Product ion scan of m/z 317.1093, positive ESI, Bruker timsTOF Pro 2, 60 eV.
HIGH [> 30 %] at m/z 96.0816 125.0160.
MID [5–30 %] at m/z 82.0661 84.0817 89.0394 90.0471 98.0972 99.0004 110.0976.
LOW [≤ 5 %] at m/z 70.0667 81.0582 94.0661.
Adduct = [M+H]+
Formula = C14H21ClN2O2S
Smiles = Cc1cccc(S(=O)(=O)NCC2CCCN(C)C2)c1Cl
Name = 2-chloro-3-methyl-N-[(1-methylpiperidin-3-yl)methyl]benzene-1-sulfonamide
